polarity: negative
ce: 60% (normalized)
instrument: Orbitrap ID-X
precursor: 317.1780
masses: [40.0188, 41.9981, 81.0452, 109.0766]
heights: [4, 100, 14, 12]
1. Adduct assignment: [M-H]-
2. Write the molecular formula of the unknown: C17H23FN4O
3. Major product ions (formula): 109.0766 C6H9N2-, 81.0452 C4H5N2-, 41.9981 CNO-, 40.0188 C2H2N-
